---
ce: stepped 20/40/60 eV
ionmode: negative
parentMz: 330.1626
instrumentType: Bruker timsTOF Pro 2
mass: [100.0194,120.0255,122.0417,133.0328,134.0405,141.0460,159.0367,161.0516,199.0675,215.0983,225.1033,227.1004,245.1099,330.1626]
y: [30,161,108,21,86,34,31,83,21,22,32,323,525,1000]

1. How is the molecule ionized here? [M-H]-
2. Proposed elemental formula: C18H22FN3O2
3. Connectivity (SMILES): N#Cc1cc(CN2CCC(C(O)C(=O)NC3CC3)CC2)ccc1F
4. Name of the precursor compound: 2-{1-[(3-cyano-4-fluorophenyl)methyl]piperidin-4-yl}-N-cyclopropyl-2-hydroxyacetamide
